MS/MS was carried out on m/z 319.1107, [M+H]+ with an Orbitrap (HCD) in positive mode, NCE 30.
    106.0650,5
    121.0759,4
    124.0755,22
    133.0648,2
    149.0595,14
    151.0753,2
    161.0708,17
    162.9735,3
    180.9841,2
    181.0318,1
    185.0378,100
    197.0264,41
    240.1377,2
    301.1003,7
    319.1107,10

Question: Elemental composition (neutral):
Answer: C16H18N2O3S
Question: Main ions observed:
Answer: 301.1003 C16H17N2O2S+; 197.0264 C9H9O3S+; 185.0378 C7H9N2O2S+; 121.0759 C7H9N2+; 106.0650 C7H8N+
Question: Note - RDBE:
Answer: 9
Question: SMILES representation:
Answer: Cc1cccnc1CNS(=O)(=O)c1ccc2c(c1)CC(C)O2
